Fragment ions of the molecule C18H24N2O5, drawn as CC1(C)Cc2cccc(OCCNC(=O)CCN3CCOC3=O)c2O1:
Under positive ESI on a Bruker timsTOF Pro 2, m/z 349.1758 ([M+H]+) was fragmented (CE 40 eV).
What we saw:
# High (30-100%)
98.060 100.039
# Mid (5-30%)
142.050 149.060
# Low (0-5%)
88.040
